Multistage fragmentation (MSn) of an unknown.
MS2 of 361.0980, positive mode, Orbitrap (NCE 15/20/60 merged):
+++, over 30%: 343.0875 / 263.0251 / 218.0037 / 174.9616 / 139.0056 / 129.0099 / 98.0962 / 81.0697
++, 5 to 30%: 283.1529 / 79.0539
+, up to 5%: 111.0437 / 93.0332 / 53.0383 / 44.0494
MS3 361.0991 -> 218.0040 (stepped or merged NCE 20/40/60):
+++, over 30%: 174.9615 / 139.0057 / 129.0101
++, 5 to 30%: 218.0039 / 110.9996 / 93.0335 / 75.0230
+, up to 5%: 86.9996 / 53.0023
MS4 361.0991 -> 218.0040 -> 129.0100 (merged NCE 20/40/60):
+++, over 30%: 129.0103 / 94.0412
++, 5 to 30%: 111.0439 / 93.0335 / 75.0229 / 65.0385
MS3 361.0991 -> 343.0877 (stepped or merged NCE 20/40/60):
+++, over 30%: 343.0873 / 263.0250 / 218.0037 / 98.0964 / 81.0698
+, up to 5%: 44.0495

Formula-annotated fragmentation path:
C15H22ClN2O4S+ -(C7H13NO2)-> C8H9ClNO2S+
C15H22ClN2O4S+ -(H2O)-> C15H20ClN2O3S+
1. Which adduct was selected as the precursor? [M+H]+
2. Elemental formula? C15H21ClN2O4S
3. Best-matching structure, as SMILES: CC(NS(=O)(=O)c1ccc(Cl)cc1)C(=O)NCC1(O)CCCC1
